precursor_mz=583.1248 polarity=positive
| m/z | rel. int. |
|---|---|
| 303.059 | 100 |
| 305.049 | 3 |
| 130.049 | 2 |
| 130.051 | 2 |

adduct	[2M+Na]+
formula	C13H13FN2O2S
instrument	Bruker timsTOF Pro 2
collision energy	40 eV
ccs	234.3
